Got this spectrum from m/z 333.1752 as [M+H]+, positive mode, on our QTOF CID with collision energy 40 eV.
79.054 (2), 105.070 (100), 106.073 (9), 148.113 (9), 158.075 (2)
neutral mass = 332.1671
formula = C17H24N4OS
fragments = 148.113 C10H14N+, 105.070 C8H9+
smiles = Cc1cccc(CN(C)CC(=O)Nc2nnc(CC(C)C)s2)c1
